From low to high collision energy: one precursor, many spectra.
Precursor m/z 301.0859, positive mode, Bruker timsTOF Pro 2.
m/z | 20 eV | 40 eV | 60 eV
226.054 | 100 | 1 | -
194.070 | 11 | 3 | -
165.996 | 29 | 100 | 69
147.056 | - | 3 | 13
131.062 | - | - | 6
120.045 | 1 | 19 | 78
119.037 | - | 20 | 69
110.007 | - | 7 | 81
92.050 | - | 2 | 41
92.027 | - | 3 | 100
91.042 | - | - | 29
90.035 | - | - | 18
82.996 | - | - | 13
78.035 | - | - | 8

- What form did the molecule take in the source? [M+H]+
- Assigned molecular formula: C12H16N2O5S
- SMILES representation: CCCS(=O)(=O)Nc1ccccc1C(=O)NCC(=O)O
- Molecule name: 2-{[2-(propane-1-sulfonamido)phenyl]formamido}acetic acid
